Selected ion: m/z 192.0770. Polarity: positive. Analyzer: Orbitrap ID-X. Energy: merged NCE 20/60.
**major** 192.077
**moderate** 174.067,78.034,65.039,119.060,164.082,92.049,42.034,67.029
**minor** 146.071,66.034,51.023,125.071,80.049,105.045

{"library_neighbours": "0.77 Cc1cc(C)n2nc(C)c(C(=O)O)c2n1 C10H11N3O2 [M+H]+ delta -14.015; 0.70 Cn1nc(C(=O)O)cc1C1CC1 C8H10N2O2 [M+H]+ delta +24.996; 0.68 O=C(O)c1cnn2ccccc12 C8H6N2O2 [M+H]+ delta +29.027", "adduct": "[M+H]+", "candidate_formulas": "C9H9N3O2 (+1.3 ppm), C6H10FN3O3 (-4.7 ppm)", "formula": "C9H9N3O2", "neutral_losses": "H2O (water) to 174.067; CO (carbon monoxide) to 164.082; CH2O2 (formic acid (or H2O + CO)) to 146.071", "smiles": "n12ncc(C(=O)O)c1nc(C)cc2C"}
